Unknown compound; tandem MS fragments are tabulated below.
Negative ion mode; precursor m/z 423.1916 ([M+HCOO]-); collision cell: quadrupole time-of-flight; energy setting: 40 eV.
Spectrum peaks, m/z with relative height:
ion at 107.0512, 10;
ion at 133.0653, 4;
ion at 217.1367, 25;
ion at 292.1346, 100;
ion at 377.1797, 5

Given [M+HCOO]-, one obtains M = 423.1916 - 44.9982 = 378.1934 Da.
Taking C23H26N2O3 from the 63 candidates at 10 ppm (-2.5 ppm error, RDBE 12).
Fragment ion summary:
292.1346 C19H18NO2-, loss of C5H9NO3
217.1367 C13H17N2O-, loss of C11H10O4
133.0653 C9H9O-, loss of C15H18N2O4
107.0512 C7H7O-, loss of C17H20N2O4
Putative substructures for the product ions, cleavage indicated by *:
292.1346 *c1cccc2c1CCCN2C(=O)C1COc2ccccc2C1
217.1367 *N1CCCc2c(C(=O)NC(C)C)cccc21
133.0653 *C1COc2ccccc2C1
Record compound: 1-(3,4-dihydro-2H-1-benzopyran-3-carbonyl)-N-(propan-2-yl)-1,2,3,4-tetrahydroquinoline-5-carboxamide [C23H26N2O3] CC(C)NC(=O)c1cccc2c1CCCN2C(=O)C1COc2ccccc2C1
